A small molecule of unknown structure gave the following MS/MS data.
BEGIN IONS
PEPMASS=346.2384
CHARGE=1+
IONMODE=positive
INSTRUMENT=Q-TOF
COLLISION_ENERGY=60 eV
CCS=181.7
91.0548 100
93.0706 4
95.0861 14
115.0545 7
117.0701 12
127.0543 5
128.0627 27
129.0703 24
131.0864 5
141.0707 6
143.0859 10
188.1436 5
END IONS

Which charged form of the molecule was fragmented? [M+H]+. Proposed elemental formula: C21H31NO3. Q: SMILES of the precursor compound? c1cccc(CC2(CO)CCN(C(=O)C3CCCOC3CC)CC2)c1. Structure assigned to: [4-benzyl-1-(2-ethyloxane-3-carbonyl)piperidin-4-yl]methanol.
